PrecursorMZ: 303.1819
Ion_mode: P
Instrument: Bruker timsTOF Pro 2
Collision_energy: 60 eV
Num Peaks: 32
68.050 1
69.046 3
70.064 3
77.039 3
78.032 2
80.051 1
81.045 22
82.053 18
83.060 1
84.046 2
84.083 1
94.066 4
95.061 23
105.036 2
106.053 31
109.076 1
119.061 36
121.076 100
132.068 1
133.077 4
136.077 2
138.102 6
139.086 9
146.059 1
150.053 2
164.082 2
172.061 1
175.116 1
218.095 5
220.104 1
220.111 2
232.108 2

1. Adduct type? [M+H]+
2. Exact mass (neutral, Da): 302.1743
3. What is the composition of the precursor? C16H23N4O2+
4. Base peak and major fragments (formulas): 121.076 C7H9N2+, 119.061 C7H7N2+, 106.053 C6H6N2+
5. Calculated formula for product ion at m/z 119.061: C7H7N2+
6. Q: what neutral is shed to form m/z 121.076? C9H14N2O2
7. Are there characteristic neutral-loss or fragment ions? 70.064 = pyrrolinium (proline/pyrrolidine immonium)
8. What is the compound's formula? C16H22N4O2
9. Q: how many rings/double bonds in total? 8
10. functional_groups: amide; lactam; imidazole
11. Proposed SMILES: O=C(NC1CCc2nccn2C1)C1CC(=O)N(CC2CC2)C1
